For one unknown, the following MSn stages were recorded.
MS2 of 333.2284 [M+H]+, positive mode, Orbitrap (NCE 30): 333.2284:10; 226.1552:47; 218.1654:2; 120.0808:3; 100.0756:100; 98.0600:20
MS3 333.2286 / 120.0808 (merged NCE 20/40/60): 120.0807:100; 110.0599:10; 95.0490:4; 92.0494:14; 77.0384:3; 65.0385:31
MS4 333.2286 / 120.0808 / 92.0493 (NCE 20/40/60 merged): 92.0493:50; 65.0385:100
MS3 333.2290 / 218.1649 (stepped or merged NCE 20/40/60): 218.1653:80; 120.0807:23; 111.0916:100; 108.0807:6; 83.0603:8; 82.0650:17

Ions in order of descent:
C18H29N4O2+, minus C10H19N3O2 gives C8H10N+, minus C2H4 gives C6H6N+
C18H29N4O2+, minus C5H9NO2 gives C13H20N3+
Elemental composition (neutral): C18H28N4O2
Suggested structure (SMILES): C1CN(C(=O)CN2CCOCC2)CCN1CCc1cccc(C)n1
